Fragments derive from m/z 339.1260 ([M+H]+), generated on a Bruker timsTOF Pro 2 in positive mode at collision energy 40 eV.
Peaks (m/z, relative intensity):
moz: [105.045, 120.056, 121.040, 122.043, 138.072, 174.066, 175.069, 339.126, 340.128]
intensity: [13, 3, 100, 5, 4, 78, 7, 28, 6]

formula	C18H15FN4O2
smiles	CN1C(=O)CC(c2nc(-c3ccncc3)no2)C1c1ccc(F)cc1
